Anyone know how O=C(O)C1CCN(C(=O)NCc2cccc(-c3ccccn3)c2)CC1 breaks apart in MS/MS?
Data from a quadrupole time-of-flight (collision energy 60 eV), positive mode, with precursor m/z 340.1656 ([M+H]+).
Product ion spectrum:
84.082;16.1,94.065;5.8,112.076;10.3,141.069;6.6,166.066;5.1,167.073;100.0,168.081;77.4,211.087;11.8
